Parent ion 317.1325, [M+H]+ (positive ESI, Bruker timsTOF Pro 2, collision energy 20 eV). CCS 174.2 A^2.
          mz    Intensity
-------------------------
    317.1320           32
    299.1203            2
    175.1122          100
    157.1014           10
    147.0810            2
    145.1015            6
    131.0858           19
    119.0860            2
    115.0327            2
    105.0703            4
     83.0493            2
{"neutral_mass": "316.1245", "precursor_ion": "C17H21N2O2S+", "fragments": "175.1122 C12H15O+; 157.1014 C12H13+; 145.1015 C11H13+; 131.0858 C10H11+; 105.0703 C8H9+", "formula": "C17H20N2O2S", "rdbe": "9", "groups": "amide; benzene ring; thiazole", "smiles": "c1cnc(CNC(=O)C2(c3ccccc3C)CCOCC2)s1"}
